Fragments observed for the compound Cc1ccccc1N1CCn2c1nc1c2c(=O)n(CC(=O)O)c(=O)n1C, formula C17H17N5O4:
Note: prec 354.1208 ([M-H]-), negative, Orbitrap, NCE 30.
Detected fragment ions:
peaks = {41.998: (44, "CNO-"), 131.060: 100, 225.076: 19, 227.128: 20, 253.108: 20, 254.103: (92, "C13H12N5O-"), 282.098: (23, "C14H12N5O2-"), 282.134: (20, "C15H16N5O-"), 296.113: (41, "C15H14N5O2-"), 310.129: (46, "C16H16N5O2-")}
